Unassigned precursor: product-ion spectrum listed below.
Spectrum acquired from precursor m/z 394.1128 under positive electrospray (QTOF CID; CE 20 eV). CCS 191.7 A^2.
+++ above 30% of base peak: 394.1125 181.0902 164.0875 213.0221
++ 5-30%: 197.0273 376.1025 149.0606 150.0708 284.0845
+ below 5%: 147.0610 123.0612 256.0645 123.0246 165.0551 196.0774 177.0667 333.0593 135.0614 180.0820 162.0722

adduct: [M+H]+
formula: C19H20FNO5S
smiles: O=S(=O)(c1ccc2c(c1)OCCCO2)N1CCOC(c2ccc(F)cc2)C1
name: 4-(3,4-dihydro-2H-1,5-benzodioxepine-7-sulfonyl)-2-(4-fluorophenyl)morpholine
